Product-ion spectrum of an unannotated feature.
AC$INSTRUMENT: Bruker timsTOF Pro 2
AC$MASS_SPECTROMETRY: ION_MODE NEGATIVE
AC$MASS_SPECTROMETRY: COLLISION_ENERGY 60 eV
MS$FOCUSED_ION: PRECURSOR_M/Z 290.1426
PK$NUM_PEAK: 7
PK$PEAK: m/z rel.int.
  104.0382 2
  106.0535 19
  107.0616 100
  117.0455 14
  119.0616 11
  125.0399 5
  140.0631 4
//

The [M-H]- assignment implies a neutral mass of 290.1426 + 1.0073 = 291.1499 Da.
formula_candidates=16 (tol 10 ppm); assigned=C14H18FN5O; error=+1.2 ppm; rdbe=8
The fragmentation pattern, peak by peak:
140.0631 C6H7FN3-, loss of C8H10N2O
119.0616 C7H7N2-, loss of C7H10FN3O
117.0455 C7H5N2-, loss of C7H12FN3O
107.0616 C6H7N2-, loss of C8H10FN3O
Substructure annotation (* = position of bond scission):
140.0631 *Nc1ncnc(CC)c1F
107.0616 *c1ncnc(CC)c1*
Confirmed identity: 6-ethyl-5-fluoro-N-{[(2R,3S)-2-(1H-imidazol-2-yl)oxolan-3-yl]methyl}pyrimidin-4-amine, C14H18FN5O, CCc1ncnc(NCC2CCOC2c2ncc[nH]2)c1F
